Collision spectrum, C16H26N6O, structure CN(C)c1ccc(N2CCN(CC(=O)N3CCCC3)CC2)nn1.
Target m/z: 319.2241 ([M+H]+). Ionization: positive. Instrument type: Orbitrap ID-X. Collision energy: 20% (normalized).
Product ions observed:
tall: 319.2239. medium: 165.1135	220.1559.
